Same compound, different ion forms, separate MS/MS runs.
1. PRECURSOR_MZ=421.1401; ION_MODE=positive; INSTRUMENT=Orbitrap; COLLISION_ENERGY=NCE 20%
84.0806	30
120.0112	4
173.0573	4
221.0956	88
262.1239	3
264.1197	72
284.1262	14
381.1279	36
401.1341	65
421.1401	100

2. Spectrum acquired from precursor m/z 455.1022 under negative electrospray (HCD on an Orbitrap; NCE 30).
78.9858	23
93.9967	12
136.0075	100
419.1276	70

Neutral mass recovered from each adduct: 420.1328 from 421.1401 as [M+H]+, 420.1328 from 455.1022 as [M+Cl]-.
Give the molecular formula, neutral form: C18H23F3N2O4S. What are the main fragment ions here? from the [M+Cl]- precursor, 419.1276 C18H22F3N2O4S-, 136.0075 C3H6NO3S-, 93.9967 CH4NO2S-, 78.9858 CH3O2S-. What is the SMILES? CNC(=O)CS(=O)(=O)C1CCN(C(=O)CCc2ccc(C(F)(F)F)cc2)CC1.
